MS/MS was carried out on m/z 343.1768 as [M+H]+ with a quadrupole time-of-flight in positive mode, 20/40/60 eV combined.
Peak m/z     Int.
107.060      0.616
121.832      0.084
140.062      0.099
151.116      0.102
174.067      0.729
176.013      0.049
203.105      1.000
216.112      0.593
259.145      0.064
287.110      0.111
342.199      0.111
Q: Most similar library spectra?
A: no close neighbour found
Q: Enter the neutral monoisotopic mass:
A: 342.1692
Q: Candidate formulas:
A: C18H22N4O3 (+1.0 ppm), C16H24F2N4S (+1.6 ppm), C15H26ClF3N2O (+2.8 ppm), C13H31ClN4S2 (+4.8 ppm); 49 CHNOPSFCl formulas within 10 ppm
Q: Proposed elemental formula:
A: C18H22N4O3
Q: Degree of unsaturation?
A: 10
Q: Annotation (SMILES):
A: O=C(c1ccc2[nH]c(=O)n(C(C)C)c2c1)N(C)Cc1conc1CC
